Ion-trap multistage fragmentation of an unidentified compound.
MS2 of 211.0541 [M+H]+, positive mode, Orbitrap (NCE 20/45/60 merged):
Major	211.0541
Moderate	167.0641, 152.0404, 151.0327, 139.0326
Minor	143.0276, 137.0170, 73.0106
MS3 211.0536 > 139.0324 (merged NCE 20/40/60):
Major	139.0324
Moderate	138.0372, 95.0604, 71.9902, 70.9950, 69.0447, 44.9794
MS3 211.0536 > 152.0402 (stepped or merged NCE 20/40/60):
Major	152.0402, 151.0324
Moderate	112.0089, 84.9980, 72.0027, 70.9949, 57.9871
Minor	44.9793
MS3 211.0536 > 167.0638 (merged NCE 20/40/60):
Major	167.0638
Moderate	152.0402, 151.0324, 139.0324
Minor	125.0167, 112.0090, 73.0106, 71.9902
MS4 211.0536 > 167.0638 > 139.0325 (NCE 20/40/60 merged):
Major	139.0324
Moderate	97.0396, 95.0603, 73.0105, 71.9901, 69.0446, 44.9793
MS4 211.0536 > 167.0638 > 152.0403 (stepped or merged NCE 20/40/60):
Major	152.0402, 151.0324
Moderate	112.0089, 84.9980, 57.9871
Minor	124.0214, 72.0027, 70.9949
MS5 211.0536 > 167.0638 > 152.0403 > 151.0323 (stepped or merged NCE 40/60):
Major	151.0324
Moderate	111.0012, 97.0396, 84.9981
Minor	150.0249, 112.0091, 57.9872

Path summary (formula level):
C9H11N2O2S+ -(C3H4O2)-> C6H7N2S+
C9H11N2O2S+ -(C2H3O2)-> C7H8N2S+
C9H11N2O2S+ -(CO2)-> C8H11N2S+ -(C2H4)-> C6H7N2S+
C9H11N2O2S+ -(CO2)-> C8H11N2S+ -(CH3)-> C7H8N2S+ -(H)-> C7H7N2S+
Determine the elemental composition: C9H10N2O2S
Inferred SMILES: CCc1nc2sc(C)cn2c1C(=O)O
